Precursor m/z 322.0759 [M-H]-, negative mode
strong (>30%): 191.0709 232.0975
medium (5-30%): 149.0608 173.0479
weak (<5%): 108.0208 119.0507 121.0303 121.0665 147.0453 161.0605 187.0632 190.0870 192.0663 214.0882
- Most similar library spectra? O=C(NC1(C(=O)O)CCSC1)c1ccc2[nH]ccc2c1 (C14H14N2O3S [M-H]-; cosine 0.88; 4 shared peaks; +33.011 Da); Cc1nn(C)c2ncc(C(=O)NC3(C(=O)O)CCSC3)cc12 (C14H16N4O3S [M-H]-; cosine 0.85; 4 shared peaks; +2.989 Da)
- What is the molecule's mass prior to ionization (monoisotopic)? 323.0827
- Elemental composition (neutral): C15H17NO5S
- What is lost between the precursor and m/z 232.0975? C2H2O2S
- Annotated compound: 3-(3,4-dihydro-2H-1,5-benzodioxepine-7-amido)thiolane-3-carboxylic acid
- Proposed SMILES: O=C(NC1(C(=O)O)CCSC1)c1ccc2c(c1)OCCCO2
- Instrument: Bruker timsTOF Pro 2
- Collision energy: 40 eV
- CCS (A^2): 182.6
